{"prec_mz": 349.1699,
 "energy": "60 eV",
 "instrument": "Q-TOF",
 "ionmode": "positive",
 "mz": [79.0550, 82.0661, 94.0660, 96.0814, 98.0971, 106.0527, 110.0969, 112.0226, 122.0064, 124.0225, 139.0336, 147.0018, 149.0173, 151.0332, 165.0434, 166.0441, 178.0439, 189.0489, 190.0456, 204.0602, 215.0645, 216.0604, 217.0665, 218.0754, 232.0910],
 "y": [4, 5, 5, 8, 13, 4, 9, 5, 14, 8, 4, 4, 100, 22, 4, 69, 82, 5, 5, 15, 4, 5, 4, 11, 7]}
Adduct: [M+H]+
Formula: C17H24N4O2S
Smiles: c1(NCC2(C)CCN(C(=O)COCC)C2)ncnc2scc(C)c12
